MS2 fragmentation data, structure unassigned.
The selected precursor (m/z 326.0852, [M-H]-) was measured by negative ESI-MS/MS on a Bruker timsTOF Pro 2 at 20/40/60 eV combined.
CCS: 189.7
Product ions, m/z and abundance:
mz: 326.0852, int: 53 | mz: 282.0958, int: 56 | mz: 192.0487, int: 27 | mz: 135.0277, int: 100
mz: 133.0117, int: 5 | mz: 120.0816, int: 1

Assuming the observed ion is [M-H]-, M is 326.0852 + 1.0073 = 327.0925 Da.
Of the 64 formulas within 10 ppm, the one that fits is C18H17NO3S (-1.3 ppm, RDBE 11).
Fragment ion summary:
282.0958 C17H16NOS-, loss of carbon dioxide (CO2)
192.0487 C10H10NOS-, loss of C8H6O2
135.0277 C8H7S-, loss of C10H9NO3
133.0117 C8H5S-, loss of C10H11NO3
Cleavage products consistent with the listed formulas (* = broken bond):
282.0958 *c1ccc(CN(C)C(=O)C2CSc3ccccc32)cc1
192.0487 *N(C)C(=O)C1CSc2ccccc21
135.0277 *C1CSc2ccccc21
133.0117 *C1CSc2ccccc21
Best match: CN(Cc1ccc(C(=O)O)cc1)C(=O)C1CSc2ccccc21 [C18H17NO3S]
